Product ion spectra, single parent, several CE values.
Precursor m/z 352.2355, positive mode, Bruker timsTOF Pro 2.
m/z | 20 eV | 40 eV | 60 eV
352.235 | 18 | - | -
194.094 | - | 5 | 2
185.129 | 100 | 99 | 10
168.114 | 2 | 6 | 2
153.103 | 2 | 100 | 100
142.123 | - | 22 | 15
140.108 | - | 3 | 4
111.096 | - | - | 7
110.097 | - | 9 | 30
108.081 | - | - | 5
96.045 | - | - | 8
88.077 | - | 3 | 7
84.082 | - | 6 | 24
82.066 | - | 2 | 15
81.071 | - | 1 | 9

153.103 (C8H13N2O+) becomes the base peak at high energy, while 185.129 (C9H17N2O2+) holds that role at low energy.
{"adduct": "[M+H]+", "fragments": "185.129 C9H17N2O2+, 153.103 C8H13N2O+, 142.123 C8H16NO+, 110.097 C7H12N+, 84.082 C5H10N+, 82.066 C5H8N+", "formula": "C17H29N5O3", "smiles": "c1(C)noc(C2CCN(C(=O)NC3CCN(CCOC)CC3)CC2)n1", "name": "N-[1-(2-methoxyethyl)piperidin-4-yl]-4-(3-methyl-1,2,4-oxadiazol-5-yl)piperidine-1-carboxamide"}
